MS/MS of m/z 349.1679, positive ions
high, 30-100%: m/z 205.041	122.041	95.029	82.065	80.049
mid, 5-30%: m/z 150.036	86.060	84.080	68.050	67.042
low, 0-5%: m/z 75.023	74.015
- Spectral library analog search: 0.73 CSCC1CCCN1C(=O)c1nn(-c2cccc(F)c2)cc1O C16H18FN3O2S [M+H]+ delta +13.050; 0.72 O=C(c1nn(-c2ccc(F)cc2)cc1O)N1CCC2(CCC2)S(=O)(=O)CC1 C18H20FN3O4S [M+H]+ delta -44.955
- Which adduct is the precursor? [M+H]+
- what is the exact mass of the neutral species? 348.1598
- Formula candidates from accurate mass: C17H21FN4O3 (+2.5 ppm), C10H24N10S2 (-5.9 ppm), C14H22F6N2O (-8.6 ppm), C11H26ClFN4O5 (+8.8 ppm); 58 CHNOPSFCl formulas within 10 ppm
- Suggest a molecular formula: C17H21FN4O3
- Neutral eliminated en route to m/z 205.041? C7H16N2O
- Are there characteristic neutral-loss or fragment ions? 84.080 = tetrahydropyridinium (piperidine type)
- Structure, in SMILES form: CON1CCC(N(C)C(=O)c2nn(-c3ccc(F)cc3)cc2O)CC1
- MS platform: Bruker timsTOF Pro 2
- Which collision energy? 60 eV
- Collision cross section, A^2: 184.1
